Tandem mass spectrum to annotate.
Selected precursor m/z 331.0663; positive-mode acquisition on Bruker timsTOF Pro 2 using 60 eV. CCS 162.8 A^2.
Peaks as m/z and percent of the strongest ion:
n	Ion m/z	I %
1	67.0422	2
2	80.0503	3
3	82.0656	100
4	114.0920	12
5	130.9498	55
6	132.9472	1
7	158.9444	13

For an [M+H]+ ion, the uncharged species has mass 331.0663 - 1.0073 = 330.0590 Da.
Allowing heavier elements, C13H19BrN2O3 fits at +3.4 ppm (RDBE 5).
Explained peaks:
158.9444 C5H4BrO+, loss of C8H16N2O2
130.9498 C4H4Br+, loss of C9H16N2O3
114.0920 C6H12NO+, loss of C7H8BrNO2
82.0656 C5H8N+, loss of C8H12BrNO3
80.0503 C5H6N+, loss of C8H14BrNO3
Give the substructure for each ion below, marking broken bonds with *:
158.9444 *Cc1ccc(Br)o1
114.0920 *C1CC(OC)CN1C
82.0656 *C1CC(*)N(C)C1
80.0503 *C1CC(*)N(C)C1
Solution: (2S,4S)-N-[(5-bromofuran-2-yl)methyl]-4-methoxy-N,1-dimethylpyrrolidine-2-carboxamide (C13H19BrN2O3), SMILES COC1CC(C(=O)N(C)Cc2ccc(Br)o2)N(C)C1.
